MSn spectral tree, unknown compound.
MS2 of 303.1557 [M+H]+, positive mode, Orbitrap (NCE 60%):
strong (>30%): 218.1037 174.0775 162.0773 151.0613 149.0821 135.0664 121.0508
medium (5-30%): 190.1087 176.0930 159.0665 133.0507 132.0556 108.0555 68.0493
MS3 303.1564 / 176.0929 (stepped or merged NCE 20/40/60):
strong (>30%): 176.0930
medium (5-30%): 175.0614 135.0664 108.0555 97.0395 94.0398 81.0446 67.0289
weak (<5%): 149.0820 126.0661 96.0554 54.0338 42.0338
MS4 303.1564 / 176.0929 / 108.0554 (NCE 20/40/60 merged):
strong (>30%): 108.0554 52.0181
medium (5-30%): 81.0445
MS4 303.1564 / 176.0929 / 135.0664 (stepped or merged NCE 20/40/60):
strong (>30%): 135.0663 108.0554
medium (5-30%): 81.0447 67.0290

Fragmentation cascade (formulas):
C14H19N6O2+, minus C6H9NO2 gives C8H10N5+, minus C2H3N gives C6H7N4+
Question: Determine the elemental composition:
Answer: C14H18N6O2
Question: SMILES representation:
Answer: Cc1nnc2c(N3CCOC(C(=O)NC4CC4)C3)nccn12
Question: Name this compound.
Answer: N-cyclopropyl-4-{3-methyl-[1,2,4]triazolo[4,3-a]pyrazin-8-yl}morpholine-2-carboxamide
